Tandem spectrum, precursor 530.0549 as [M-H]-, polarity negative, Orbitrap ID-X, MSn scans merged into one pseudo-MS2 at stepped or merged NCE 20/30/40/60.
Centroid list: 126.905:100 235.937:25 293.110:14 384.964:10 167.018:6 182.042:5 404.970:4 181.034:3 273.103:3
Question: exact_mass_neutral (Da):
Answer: 531.0631
Question: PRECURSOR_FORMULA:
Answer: C21H20F3IN3O2-
Question: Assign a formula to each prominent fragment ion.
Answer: 235.937 C6H4FIN-; 167.018 C8H3F2NO-; 126.905 I-
Question: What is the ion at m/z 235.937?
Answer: C6H4FIN-
Question: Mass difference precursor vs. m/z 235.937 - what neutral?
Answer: C15H16F2N2O2
Question: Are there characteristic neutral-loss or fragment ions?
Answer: 126.905 = iodide
Question: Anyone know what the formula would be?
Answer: C21H21F3IN3O2
Question: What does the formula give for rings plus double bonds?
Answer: 11
Question: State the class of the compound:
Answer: Benzenoids > Benzene and substituted derivatives > Benzoic acids and derivatives
Question: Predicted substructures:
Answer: amide; alcohol; secondary amine; aniline nitrogen; benzene ring; piperidine; aryl fluoride
Question: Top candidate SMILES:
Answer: O=C(c1ccc(F)c(F)c1Nc1ccc(I)cc1F)N1CC(O)(C2CCCCN2)C1
Question: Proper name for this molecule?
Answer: Cobimetinib
